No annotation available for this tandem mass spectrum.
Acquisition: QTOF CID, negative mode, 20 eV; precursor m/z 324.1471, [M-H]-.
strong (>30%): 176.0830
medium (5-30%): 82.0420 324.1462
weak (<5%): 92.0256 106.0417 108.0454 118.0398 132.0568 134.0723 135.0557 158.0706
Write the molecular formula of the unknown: C17H19N5O2. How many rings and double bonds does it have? 11. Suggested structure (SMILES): Cc1ccc(Cn2nccc2NC(=O)NC(C)c2ccccn2)o1. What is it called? 3-{1-[(5-methylfuran-2-yl)methyl]-1H-pyrazol-5-yl}-1-[1-(pyridin-2-yl)ethyl]urea.
